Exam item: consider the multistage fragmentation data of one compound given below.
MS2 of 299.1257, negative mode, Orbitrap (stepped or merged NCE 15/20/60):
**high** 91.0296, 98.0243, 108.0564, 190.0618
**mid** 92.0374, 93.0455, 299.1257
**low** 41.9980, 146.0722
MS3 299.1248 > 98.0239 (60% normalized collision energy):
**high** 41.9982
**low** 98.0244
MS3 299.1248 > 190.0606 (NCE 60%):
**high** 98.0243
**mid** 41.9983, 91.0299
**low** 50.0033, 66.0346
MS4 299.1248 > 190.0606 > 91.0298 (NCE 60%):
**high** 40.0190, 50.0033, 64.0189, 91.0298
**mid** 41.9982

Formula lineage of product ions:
C14H15N6O2- -(C10H11N5)-> C4H4NO2-
Adduct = [M-H]-
Formula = C14H16N6O2
Name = N'1,N'4-bis(1H-pyrrol-2-ylmethylene)succinohydrazide
Smiles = O=C(CCC(=O)NN=Cc1ccc[nH]1)NN=Cc1ccc[nH]1
